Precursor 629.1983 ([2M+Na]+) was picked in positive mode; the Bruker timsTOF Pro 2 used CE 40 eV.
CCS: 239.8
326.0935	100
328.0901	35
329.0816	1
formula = C14H19ClFNO3
fragments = 326.0935 C14H19ClFNNaO3+
